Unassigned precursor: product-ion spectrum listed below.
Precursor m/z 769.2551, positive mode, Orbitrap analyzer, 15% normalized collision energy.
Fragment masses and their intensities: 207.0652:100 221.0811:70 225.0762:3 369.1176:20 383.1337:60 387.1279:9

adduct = [M+H]+
neutral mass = 768.2477
formula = C35H44O19
class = Phenylpropanoids and polyketides / Cinnamic acids and derivatives
groups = ester, phenol, alcohol, methoxy, glycoside, benzene ring
smiles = COc1cc(C=CC(=O)OCC2OC(OC3(CO)OC(CO)C(O)C3OC(=O)C=Cc3cc(OC)c(OC)c(OC)c3)C(O)C(O)C2O)cc(OC)c1O
name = Tenuifoliside C
reported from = Polygala tenuifolia, Polygala sibirica, Polygala glomerata, Polygala amarella, among others
